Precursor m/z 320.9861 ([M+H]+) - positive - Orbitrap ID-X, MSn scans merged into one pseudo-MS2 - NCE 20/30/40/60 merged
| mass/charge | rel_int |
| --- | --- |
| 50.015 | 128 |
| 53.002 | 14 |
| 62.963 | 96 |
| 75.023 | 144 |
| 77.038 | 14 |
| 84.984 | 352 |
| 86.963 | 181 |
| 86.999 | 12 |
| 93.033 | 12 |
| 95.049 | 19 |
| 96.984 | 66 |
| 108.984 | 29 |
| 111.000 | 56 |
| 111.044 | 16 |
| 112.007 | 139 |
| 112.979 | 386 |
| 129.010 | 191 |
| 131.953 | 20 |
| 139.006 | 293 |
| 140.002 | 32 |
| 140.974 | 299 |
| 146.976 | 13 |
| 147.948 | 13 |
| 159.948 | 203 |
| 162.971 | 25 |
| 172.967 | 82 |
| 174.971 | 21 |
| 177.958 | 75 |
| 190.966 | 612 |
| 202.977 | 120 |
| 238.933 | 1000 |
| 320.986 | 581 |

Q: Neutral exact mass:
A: 319.9789
Q: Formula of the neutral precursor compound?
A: C11H10Cl2N2O3S
Q: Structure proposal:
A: COc1c(S(=O)(=O)n2cnc(C)c2)ccc(Cl)c1Cl
